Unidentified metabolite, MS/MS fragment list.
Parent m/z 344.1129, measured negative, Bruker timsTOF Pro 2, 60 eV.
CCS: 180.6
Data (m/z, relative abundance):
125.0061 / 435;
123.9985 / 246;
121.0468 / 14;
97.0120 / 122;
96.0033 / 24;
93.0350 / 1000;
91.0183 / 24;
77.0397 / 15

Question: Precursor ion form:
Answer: [M-H]-
Question: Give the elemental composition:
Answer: C19H20FNO2S
Question: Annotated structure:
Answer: O=C(NCCS(=O)c1ccccc1)C1(c2cccc(F)c2)CCC1
